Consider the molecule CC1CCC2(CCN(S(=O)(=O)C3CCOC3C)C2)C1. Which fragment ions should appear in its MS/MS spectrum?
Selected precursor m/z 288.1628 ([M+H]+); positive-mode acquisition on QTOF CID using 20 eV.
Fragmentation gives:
# mass,Height %
69.0707,4
81.0704,2
83.0496,2
85.0652,27
109.1017,3
123.1168,4
138.1281,21
140.1437,45
178.0534,3
202.0898,11
204.1055,9
206.1905,2
220.1003,7
224.2010,100
288.1631,69
